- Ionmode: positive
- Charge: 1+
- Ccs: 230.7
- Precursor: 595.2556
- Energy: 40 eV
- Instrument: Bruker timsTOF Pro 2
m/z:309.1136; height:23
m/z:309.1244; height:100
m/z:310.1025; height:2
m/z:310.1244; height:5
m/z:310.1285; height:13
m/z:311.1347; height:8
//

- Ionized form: [2M+Na]+
- Assigned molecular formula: C16H18N2O3
